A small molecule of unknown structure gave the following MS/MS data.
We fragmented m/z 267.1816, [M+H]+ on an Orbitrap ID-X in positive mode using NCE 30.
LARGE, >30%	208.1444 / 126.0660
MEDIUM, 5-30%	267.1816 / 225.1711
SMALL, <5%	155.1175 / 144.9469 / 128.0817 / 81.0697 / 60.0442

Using [M+H]+, the arithmetic 267.1816 - 1.0073 gives 266.1743 Da for M.
3 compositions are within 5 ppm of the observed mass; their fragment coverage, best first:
C13H22N4O2 +0.2 ppm, 99%
C10H23FN4O3 -4.1 ppm, 71%
C8H23ClN8 +3.4 ppm, 66%
Final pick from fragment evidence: C13H22N4O2, at +0.2 ppm, RDBE 5.
Fragment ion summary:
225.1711 C11H21N4O+, loss of ketene (C2H2O)
208.1444 C11H18N3O+, loss of C2H5NO
126.0660 C5H8N3O+, loss of C8H15NO
81.0697 C6H9+, loss of C7H14N4O2
60.0442 C2H6NO+, loss of C11H17N3O
Fragment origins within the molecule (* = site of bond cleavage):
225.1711 *NC1CCCCC1Cc1nn(C)c(=O)n1C
208.1444 *C1CCCCC1Cc1nn(C)c(=O)n1C
126.0660 *Cc1nn(C)c(=O)n1C
81.0697 *C1CCCCC1*
Verdict: CC(=O)NC1CCCCC1Cc1nn(C)c(=O)n1C (formula C13H22N4O2).
